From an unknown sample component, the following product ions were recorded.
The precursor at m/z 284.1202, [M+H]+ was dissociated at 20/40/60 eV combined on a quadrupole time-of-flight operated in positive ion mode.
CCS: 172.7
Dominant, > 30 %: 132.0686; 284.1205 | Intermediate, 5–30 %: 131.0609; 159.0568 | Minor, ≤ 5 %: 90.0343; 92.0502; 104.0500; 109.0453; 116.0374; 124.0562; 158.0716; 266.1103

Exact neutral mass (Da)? 283.1121
Formula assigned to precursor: C16H15FN3O+
The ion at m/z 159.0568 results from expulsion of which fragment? C7H8FN
Formula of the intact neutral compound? C16H14FN3O
Total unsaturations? 11
Structure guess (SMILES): Cc1ccc(F)cc1NC(=O)c1ccc2c(c1)ncn2C
